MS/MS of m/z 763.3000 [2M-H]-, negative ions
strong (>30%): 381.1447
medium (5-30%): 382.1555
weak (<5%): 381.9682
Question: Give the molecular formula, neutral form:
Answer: C21H22N2O5
Question: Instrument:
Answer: Bruker timsTOF Pro 2
Question: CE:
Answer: 20 eV
Question: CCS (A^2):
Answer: 259.6
